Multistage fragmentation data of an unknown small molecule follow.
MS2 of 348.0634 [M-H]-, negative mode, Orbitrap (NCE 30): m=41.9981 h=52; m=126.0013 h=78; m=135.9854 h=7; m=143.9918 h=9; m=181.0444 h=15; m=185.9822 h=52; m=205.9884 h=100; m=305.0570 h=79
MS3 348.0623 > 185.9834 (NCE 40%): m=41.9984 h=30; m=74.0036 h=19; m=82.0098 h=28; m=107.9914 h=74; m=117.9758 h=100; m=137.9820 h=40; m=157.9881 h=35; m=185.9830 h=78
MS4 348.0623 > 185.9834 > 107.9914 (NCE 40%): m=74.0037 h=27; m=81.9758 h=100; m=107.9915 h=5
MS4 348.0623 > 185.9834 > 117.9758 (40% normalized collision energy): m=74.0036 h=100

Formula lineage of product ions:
C13H13F3N3O3S- -(C6H11FN2O2)-> C7H2F2NOS- -(C2F2O)-> C5H2NS-
Q: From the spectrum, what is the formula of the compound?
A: C13H14F3N3O3S
Q: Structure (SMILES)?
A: CC(C)CN1C(=O)NC(NC(=O)c2cccs2)(C(F)(F)F)C1=O
